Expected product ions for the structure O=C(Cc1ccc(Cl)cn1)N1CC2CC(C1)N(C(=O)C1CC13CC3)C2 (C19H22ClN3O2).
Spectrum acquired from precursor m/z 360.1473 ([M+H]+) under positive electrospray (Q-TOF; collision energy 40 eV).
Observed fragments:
154.005 100
207.149 79
126.011 65
113.108 62
124.076 27
96.081 23
95.049 20
139.087 12
111.092 10
179.118 7
164.108 7
